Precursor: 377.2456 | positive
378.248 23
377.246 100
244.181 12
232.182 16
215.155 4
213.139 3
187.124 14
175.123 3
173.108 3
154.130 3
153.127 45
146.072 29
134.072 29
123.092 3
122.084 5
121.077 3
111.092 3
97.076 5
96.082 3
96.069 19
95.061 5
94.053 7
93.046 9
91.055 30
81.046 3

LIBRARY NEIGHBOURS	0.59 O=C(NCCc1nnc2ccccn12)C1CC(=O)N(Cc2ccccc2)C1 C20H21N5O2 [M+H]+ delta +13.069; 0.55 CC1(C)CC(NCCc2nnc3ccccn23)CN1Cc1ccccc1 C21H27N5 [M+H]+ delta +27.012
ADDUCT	[M+H]+
CANDIDATE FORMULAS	C22H28N6 (+2.1 ppm), C21H38ClFS (+4.4 ppm), C11H30F2N8O4 (+6.7 ppm); 33 CHNOPSFCl formulas within 10 ppm
FORMULA	C22H28N6
DIAGNOSTIC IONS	91.055 = benzyl/tropylium
SMILES	c1ccc(CN2CCN3CC(NCCc4nnc5ccccn45)CC3C2)cc1
INSTRUMENT	Bruker timsTOF Pro 2
COLLISION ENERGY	20/40/60 eV combined
CCS	193.9
